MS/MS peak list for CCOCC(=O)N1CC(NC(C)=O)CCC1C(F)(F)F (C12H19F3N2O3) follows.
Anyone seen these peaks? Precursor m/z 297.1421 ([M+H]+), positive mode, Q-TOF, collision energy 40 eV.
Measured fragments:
98.021 4 C2H3F3N+
110.022 4 C3H3F3N+
112.037 10 C3H5F3N+
115.036 7 C6H5F2+
132.062 3 C6H8F2N+
135.042 5 C6H6F3+
138.052 5 C5H7F3N+
144.063 10
150.053 6 C6H7F3N+
152.068 55 C6H9F3N+
162.054 3 C9H8NO2+
164.069 100 C7H9F3N+
166.084 7 C7H11F3N+
181.095 6 C7H12F3N2+
182.079 6 C7H11F3NO+
223.106 4 C9H14F3N2O+
